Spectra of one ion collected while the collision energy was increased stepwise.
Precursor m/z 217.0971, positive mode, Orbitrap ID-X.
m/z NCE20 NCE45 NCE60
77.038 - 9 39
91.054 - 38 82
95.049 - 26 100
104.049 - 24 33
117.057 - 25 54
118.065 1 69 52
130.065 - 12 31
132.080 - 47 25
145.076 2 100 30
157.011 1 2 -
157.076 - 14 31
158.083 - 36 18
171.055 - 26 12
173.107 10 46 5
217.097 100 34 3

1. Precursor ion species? [M+H]+
2. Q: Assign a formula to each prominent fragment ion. 173.107 C11H13N2+, 171.055 C10H7N2O+, 158.083 C10H10N2+, 157.076 C10H9N2+, 145.076 C9H9N2+, 77.038 C6H5+
3. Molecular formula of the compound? C12H12N2O2
4. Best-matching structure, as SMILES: c1(C(=O)O)cnn(-c2ccccc2)c1CC
